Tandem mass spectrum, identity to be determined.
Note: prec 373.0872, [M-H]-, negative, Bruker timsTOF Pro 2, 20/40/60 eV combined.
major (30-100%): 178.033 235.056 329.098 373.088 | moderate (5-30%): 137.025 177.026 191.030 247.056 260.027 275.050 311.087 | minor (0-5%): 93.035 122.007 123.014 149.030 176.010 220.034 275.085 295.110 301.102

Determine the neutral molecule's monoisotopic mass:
374.0936
Which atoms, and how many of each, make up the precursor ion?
C18H17N2O5S-
Assign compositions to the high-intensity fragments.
329.098 C17H17N2O3S-; 275.050 C13H11N2O3S-; 235.056 C11H11N2O2S-; 178.033 C9H8NOS-; 177.026 C9H7NOS-
Can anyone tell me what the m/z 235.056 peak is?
C11H11N2O2S-
Losses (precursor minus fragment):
CO2 (carbon dioxide) to 329.098
Elemental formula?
C18H18N2O5S
Degree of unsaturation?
11
Detected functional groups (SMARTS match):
carboxylic acid; amide; lactam; thioether; benzene ring; furan
Proposed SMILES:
O=C(O)c1cc(CN(C)C(=O)c2ccc3c(c2)NC(=O)C(C)S3)oc1C
